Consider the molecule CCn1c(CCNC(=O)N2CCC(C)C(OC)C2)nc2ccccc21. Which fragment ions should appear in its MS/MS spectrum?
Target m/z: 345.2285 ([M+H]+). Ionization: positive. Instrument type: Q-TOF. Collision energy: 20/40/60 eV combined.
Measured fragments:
130.123	2.6
132.069	16.8
145.077	7.2
160.100	4.9
173.108	9.1
188.083	2.7
216.115	100.0
345.229	2.4
CCS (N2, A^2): 185.5
